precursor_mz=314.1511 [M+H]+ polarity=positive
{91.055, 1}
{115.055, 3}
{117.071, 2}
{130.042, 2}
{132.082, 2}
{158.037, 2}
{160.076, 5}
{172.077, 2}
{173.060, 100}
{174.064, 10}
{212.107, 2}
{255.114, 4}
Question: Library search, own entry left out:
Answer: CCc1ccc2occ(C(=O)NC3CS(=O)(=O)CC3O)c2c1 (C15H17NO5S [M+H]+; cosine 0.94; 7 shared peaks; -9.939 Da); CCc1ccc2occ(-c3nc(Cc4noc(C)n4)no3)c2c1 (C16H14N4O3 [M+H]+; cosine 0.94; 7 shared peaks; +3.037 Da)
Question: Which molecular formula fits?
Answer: C17H19N3O3
Question: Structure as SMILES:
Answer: C(C)(C)(NC(C)=O)c1noc(-c2coc3ccc(CC)cc23)n1
Question: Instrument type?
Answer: Bruker timsTOF Pro 2
Question: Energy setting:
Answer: 40 eV
